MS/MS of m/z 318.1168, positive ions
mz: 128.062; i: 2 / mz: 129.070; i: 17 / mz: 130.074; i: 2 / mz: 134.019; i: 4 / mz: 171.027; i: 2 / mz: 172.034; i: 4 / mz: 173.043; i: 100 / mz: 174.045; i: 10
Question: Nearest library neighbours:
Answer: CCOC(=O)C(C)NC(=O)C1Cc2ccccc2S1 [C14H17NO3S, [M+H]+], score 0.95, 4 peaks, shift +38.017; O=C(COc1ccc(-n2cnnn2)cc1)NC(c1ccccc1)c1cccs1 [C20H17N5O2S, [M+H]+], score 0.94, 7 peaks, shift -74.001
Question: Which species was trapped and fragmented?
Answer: [M+H]+
Question: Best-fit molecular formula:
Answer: C17H19NO3S
Question: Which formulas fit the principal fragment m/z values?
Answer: 173.043 C11H9S+, 172.034 C11H8S+
Question: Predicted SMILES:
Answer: COC(=O)C1CC(O)CN1Cc1cc(-c2ccccc2)cs1
Question: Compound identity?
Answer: methyl (2S,4S)-4-hydroxy-1-[(4-phenylthiophen-2-yl)methyl]pyrrolidine-2-carboxylate
Question: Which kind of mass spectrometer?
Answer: Bruker timsTOF Pro 2
Question: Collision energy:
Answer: 40 eV
Question: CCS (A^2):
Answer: 176.6
